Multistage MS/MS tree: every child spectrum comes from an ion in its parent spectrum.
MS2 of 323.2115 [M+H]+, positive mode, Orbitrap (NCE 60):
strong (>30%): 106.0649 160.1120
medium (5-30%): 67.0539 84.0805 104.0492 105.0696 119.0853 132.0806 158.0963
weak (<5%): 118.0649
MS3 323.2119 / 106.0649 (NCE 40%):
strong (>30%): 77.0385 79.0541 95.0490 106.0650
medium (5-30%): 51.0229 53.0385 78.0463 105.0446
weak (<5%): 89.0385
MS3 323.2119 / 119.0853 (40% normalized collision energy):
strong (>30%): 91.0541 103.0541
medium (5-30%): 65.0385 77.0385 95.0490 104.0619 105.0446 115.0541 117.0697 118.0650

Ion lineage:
C21H27N2O+, minus C14H19NO gives C7H8N+
C21H27N2O+, minus C12H16N2O gives C9H11+
Formula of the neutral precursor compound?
C21H26N2O
What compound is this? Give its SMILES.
Cc1ccccc1CCC(=O)NCC1CCCN1c1ccccc1
